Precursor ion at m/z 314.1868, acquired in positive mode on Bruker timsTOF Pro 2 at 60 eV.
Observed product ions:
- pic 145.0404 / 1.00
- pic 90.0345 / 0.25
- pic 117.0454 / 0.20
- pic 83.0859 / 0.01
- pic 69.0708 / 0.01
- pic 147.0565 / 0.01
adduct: [M+H]+
precursor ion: C18H24N3O2+
fragments: 145.0404 C8H5N2O+; 117.0454 C7H5N2+
formula: C18H23N3O2
groups: amide; benzene ring; pyrimidine
smiles: CCCC1CCC(NC(=O)c2nc3ccccc3c(=O)[nH]2)CC1
name: 4-oxo-N-(4-propylcyclohexyl)-3,4-dihydroquinazoline-2-carboxamide
